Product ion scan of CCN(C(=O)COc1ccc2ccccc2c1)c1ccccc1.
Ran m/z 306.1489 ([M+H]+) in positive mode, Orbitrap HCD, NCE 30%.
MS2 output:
|m/z|相対強度|
|:-:|:-:|
|134.0964|100|
|157.0647|59|
|162.0914|56|
|185.0597|30|
|135.0678|27|
|92.0621|20|
|129.0699|19|
|122.0964|18|
|93.0573|12|
|91.0542|10|
|121.0886|8|
|163.0991|7|
